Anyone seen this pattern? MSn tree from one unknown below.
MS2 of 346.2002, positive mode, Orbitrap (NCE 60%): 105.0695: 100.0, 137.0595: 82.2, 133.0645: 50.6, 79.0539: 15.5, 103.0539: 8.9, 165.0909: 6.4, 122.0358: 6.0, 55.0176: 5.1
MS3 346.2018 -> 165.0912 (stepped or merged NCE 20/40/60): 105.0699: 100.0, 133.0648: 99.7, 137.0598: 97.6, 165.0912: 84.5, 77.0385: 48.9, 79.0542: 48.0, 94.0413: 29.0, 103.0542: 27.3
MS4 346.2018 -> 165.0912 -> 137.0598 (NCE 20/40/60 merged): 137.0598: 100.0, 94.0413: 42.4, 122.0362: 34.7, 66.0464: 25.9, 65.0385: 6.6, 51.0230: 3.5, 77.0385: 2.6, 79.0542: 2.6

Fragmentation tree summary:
C20H28NO4+ -(C10H15NO2)-> C10H13O2+ -(C2H4)-> C8H9O2+
What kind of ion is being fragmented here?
[M+NH4]+
Provide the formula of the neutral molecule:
C20H24O4
Any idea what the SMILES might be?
C(c1ccc(O)c(OC)c1)C(C)Oc1ccc(CC=C)cc1OC
